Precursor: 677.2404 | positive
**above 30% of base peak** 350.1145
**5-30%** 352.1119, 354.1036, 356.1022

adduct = [2M+Na]+
formula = C14H21N3O4S
instrument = Bruker timsTOF Pro 2
collision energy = 40 eV
ccs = 252.4
